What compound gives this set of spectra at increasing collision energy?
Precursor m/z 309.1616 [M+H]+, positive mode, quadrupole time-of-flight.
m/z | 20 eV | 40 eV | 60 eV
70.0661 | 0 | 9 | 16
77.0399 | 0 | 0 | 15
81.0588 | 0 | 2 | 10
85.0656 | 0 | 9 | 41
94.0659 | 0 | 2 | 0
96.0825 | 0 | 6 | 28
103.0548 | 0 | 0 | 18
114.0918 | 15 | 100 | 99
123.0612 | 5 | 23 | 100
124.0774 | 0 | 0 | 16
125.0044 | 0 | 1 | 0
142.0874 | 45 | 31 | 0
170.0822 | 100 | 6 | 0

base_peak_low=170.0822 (C8H12NO3+); base_peak_high=123.0612 (C8H8F+)
FRAGMENTS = 170.0822 C8H12NO3+, 142.0874 C7H12NO2+, 123.0612 C8H8F+, 114.0918 C6H12NO+, 103.0548 C8H7+, 96.0825 C6H10N+, 85.0656 C5H9O+, 81.0588 C5H7N+
FORMULA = C16H21FN2O3
SMILES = Cc1cc(CNC(=O)CN2CCCCC(O)C2=O)ccc1F
